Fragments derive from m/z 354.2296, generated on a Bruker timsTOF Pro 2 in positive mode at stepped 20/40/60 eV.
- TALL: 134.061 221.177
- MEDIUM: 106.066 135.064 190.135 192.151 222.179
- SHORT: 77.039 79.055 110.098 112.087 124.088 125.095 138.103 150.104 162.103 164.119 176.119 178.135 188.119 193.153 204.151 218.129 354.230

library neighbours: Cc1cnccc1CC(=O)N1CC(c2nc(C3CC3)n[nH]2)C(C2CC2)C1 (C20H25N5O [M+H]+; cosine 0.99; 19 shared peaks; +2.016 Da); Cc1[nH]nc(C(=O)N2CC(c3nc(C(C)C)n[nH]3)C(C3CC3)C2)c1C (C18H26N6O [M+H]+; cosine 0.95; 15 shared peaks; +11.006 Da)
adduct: [M+H]+
formula: C20H27N5O
precursor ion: C20H28N5O+
fragments: 221.177 C12H21N4+; 192.151 C11H18N3+; 190.135 C11H16N3+; 150.104 C8H12N3+; 138.103 C7H12N3+; 134.061 C8H8NO+; 112.087 C5H10N3+; 106.066 C7H8N+
smiles: Cc1cnccc1CC(=O)N1CC(c2nc(C(C)C)n[nH]2)C(C2CC2)C1
